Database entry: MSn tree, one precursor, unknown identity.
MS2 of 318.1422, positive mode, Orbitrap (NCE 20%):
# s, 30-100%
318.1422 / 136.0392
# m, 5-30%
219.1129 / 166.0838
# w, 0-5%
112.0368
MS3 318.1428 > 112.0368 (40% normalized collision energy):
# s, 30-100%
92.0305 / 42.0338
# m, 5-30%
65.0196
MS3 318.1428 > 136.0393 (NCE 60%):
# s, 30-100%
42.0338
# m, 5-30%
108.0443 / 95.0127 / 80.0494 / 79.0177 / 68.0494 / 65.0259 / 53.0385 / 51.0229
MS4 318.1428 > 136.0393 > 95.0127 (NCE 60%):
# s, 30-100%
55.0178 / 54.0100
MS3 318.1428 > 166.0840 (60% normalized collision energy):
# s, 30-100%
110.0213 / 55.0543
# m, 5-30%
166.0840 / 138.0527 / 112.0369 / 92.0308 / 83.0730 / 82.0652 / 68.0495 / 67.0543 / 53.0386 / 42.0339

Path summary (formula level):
C14H19F3N3O2+ -(C11H14N2O2)-> C3H5F3N+
C14H19F3N3O2+ -(C7H13F3N2)-> C7H6NO2+ -(C2H3N)-> C5H3O2+
C14H19F3N3O2+ -(C7H8N2O2)-> C7H11F3N+
1. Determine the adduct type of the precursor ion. [M+H]+
2. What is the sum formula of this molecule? C14H18F3N3O2
3. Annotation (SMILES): C1CN(CC(F)(F)F)CCC1NC(=O)c1ccc(=O)n(C)c1
